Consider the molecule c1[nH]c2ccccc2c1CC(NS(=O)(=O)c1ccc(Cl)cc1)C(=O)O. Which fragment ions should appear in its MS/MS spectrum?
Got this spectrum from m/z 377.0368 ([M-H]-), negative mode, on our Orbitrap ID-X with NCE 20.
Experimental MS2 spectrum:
142.065 ... 3, 174.961 ... 100, 186.055 ... 9, 189.972 ... 9, 377.034 ... 26
